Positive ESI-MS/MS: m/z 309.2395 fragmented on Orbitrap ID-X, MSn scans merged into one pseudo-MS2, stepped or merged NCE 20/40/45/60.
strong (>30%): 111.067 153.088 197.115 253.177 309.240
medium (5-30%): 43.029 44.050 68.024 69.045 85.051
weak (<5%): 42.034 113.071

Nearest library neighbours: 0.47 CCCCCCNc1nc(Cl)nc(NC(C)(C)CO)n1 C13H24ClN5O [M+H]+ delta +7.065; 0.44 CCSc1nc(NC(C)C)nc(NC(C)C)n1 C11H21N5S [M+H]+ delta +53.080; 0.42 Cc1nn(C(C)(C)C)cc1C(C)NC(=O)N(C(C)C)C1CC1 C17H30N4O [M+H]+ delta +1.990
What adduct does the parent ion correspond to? [M+H]+
Calculate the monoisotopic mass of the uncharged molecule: 308.2325
Best-fit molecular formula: C15H28N6O
Top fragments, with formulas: 253.177 C11H21N6O+, 197.115 C7H13N6O+, 44.050 C2H6N+, 42.034 C2H4N+
Sum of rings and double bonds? 5
Proposed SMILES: CCC(C)Nc1nc(NC(C)(C)C)nc(N2CCOCC2)n1
